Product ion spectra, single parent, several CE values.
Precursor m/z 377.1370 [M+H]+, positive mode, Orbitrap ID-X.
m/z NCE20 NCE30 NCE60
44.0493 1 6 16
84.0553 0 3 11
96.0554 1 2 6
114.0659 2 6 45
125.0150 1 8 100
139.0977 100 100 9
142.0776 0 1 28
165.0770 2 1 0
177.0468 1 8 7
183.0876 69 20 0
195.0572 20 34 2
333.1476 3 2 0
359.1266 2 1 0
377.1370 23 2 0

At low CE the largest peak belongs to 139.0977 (C6H11N4+); by high CE, 125.0150 (C7H6Cl+) is largest.
1. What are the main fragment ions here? 195.0572 C11H12ClO+; 183.0876 C7H11N4O2+; 142.0776 C11H10+; 139.0977 C6H11N4+; 125.0150 C7H6Cl+; 84.0553 C3H6N3+; 44.0493 C2H6N+
2. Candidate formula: C18H21ClN4O3
3. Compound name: 7-[4-(4-chlorophenyl)-3-methylbutanoyl]-3-methyl-5H,6H,7H,8H-[1,2,4]triazolo[4,3-a]pyrazine-6-carboxylic acid
4. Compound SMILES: Cc1nnc2n1CC(C(=O)O)N(C(=O)CC(C)Cc1ccc(Cl)cc1)C2
